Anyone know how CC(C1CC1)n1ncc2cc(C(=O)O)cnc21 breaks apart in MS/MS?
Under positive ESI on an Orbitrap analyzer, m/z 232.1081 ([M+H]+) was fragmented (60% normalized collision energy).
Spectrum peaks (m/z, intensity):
41.0384; 31 | 53.0383; 15 | 65.0382; 30 | 69.0695; 15 | 80.0491; 47 | 92.0491; 25 | 108.0441; 36 | 118.0397; 16 | 120.0554; 9 | 136.0391; 20 | 136.0504; 58 | 164.0453; 100
